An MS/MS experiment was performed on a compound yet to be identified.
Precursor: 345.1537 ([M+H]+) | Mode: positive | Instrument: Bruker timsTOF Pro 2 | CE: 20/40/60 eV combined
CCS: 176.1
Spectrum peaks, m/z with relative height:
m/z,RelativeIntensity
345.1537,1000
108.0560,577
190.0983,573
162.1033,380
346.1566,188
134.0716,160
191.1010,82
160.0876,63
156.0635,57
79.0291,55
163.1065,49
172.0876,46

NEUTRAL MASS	344.1460
PRECURSOR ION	C15H20F3N4O2+
FRAGMENTS	156.0635 C5H9F3NO+, 134.0716 C7H8N3+, 108.0560 C5H6N3+
FORMULA	C15H19F3N4O2
RDBE	7
GROUPS	amide; alcohol; piperidine; pyrrolidine; trifluoromethyl
NAME	1-[1-(pyrazin-2-yl)piperidine-4-carbonyl]-3-(trifluoromethyl)pyrrolidin-3-ol
SMILES	O=C(C1CCN(c2cnccn2)CC1)N1CCC(O)(C(F)(F)F)C1
